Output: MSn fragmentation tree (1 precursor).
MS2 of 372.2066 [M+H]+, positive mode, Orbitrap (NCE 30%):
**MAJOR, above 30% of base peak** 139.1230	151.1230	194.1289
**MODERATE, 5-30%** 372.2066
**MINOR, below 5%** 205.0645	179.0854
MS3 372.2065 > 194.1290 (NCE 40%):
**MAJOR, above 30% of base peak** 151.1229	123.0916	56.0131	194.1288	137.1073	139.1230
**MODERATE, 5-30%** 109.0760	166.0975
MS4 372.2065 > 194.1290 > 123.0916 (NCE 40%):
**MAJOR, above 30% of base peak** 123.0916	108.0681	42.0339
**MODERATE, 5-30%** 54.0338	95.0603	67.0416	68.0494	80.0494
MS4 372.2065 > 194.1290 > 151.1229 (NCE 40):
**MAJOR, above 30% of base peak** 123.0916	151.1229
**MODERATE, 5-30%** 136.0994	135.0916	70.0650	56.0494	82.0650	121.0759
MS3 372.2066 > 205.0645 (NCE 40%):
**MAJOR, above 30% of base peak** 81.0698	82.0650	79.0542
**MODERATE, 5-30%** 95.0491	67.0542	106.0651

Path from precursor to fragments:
C16H30N5O3S+ -(C6H14N2O2S)-> C10H16N3O+ -(C3H5NO)-> C7H11N2+
C16H30N5O3S+ -(C6H14N2O2S)-> C10H16N3O+ -(CHNO)-> C9H15N2+
Which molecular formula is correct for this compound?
C16H29N5O3S
Structure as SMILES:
CCc1nn(C)c(CC)c1CNC(=O)N1CCC(CS(N)(=O)=O)CC1
